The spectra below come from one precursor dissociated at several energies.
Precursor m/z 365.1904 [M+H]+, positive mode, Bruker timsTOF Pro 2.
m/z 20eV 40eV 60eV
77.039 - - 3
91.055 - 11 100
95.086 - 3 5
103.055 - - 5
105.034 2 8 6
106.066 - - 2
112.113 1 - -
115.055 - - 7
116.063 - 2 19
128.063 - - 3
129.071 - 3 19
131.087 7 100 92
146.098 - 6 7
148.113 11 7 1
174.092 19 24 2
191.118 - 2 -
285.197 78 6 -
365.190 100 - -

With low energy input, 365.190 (C19H29N2O3S+) is the prominent product ion; with high energy input, 91.055 (C7H7+) is.
formula	C19H28N2O3S
smiles	c1(C2CCN(C(=O)NCC3(S(C)(=O)=O)CCCCC3)C2)ccccc1
